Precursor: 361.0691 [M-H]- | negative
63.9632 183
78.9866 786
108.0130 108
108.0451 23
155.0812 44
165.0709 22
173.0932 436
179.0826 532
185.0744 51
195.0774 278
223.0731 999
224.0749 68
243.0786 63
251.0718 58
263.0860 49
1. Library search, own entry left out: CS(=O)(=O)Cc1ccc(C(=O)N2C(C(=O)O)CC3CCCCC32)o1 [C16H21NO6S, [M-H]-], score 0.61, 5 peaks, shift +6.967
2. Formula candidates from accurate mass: C11H17F3N2O6S (+1.2 ppm), C13H19Cl2F3N2O2 (-3.3 ppm), C12H25Cl2N2O2PS (+3.4 ppm), C14H23Cl2F2O2P (-4.7 ppm), C25H11FO2 (+5.7 ppm); 141 CHNOPSFCl formulas within 10 ppm
3. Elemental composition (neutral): C11H17F3N2O6S
4. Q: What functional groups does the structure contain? carboxylic acid, amide, sulfonamide, morpholine, trifluoromethyl
5. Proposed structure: C1(CN(CC(=O)O)S(C)(=O)=O)CN(C(=O)CC(F)(F)F)CCO1
6. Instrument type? Bruker timsTOF Pro 2
7. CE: 40 eV
8. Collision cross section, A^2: 169.1
